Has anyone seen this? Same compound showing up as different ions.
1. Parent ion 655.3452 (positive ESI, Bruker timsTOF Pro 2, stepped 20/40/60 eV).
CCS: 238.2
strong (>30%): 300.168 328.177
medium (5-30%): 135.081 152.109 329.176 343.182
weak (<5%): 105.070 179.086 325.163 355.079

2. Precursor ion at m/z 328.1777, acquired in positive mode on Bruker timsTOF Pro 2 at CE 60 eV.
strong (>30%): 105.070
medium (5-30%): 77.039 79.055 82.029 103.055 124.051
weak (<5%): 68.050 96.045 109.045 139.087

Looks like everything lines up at 327.1690 from 655.3452 as [2M+H]+, 327.1704 from 328.1777 as [M+H]+ neutral.
{"formula": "C17H21N5O2", "fragments": "from the [M+H]+ precursor, 124.051 C5H6N3O+, 105.070 C8H9+, 103.055 C8H7+, 79.055 C6H7+, 77.039 C6H5+", "smiles": "Cc1ccc(CN2CCC(NC(=O)Cc3cnnn3C)C2=O)cc1"}
